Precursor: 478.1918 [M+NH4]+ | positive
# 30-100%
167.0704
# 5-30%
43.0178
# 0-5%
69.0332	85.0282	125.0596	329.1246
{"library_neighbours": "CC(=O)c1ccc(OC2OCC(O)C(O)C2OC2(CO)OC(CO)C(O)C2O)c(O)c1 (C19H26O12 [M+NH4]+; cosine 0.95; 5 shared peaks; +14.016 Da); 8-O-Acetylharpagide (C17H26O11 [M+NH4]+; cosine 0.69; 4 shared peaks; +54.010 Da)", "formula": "C20H28O12", "precursor_ion": "C20H32NO12+", "class": "Organic oxygen compounds > Organooxygen compounds > Carbohydrates and carbohydrate conjugates", "smiles": "COc1cc(C(C)=O)ccc1OC1OC(COC2OCC(O)C(O)C2O)C(O)C(O)C1O", "name": "Neolloydosin", "instrument": "Orbitrap ID-X", "collision_energy": "stepped or merged NCE 15/20/60"}
